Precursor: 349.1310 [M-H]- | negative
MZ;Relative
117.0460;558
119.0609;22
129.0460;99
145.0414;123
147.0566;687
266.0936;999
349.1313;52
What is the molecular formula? C19H18N4O3
What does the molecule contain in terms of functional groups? amide; lactam; urea; benzene ring
Give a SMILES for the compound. O=C1CN(C(=O)c2ccc(NC(=O)NC3CC3)cc2)c2ccccc2N1
Instrument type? Bruker timsTOF Pro 2
Collision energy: stepped 20/40/60 eV
Collision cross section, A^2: 191.5
